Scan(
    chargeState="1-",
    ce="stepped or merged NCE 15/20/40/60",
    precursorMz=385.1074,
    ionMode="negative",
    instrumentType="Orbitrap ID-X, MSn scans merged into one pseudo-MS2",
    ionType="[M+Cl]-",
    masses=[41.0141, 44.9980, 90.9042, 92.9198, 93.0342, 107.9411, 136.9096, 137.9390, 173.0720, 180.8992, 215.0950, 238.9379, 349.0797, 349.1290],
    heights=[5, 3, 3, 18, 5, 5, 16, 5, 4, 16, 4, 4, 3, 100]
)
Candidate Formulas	C19H18N4O3 (+0.3 ppm), C13H23ClF4N2O2 (-1.2 ppm), C9H24F2N6O2S2 (+2.8 ppm); 37 CHNOPSFCl formulas within 5 ppm
Formula	C19H18N4O3
Fragments	349.1290 C19H17N4O3-; 93.0342 C6H5O-; 44.9980 CHO2-
Smiles	COc1cccc(-c2cc(NCc3ccc4c(c3)OCO4)nc(N)n2)c1
